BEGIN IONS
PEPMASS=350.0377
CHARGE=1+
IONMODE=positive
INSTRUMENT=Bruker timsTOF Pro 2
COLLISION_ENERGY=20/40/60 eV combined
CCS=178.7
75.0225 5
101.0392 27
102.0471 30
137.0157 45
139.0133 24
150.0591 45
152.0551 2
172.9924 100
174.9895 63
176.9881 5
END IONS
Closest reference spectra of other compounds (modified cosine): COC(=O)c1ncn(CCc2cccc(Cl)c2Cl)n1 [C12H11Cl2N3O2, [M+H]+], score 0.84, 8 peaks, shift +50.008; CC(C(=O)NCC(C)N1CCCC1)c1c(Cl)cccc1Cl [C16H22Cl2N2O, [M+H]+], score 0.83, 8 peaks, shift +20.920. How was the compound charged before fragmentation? [M+H]+. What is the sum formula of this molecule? C14H17Cl2NO3S. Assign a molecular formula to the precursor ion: C14H18Cl2NO3S+. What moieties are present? amide; sulfone; benzene ring; aryl chloride. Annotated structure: CC(C(=O)N1CCS(=O)(=O)C(C)C1)c1ccc(Cl)c(Cl)c1.
